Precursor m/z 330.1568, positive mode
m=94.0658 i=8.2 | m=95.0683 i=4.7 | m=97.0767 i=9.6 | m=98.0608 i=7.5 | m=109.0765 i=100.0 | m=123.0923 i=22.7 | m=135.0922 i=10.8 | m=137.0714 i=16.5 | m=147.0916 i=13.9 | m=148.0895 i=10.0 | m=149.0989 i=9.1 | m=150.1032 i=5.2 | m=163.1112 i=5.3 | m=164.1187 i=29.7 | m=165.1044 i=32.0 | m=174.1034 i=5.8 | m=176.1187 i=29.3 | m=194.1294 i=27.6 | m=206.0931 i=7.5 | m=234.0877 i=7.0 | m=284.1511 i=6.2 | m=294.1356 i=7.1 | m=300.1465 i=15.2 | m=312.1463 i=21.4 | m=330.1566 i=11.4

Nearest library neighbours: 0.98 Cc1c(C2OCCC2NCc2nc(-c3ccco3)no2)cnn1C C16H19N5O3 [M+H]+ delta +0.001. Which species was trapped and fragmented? [M+H]+. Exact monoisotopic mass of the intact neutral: 329.1488. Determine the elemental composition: C16H19N5O3. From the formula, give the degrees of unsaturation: 10. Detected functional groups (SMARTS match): secondary amine, furan, pyrazole. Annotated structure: Cc1nn(C)cc1C1OCCC1NCc1nc(-c2ccco2)no1. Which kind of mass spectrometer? Bruker timsTOF Pro 2. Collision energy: stepped 20/40/60 eV. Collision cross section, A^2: 168.0.
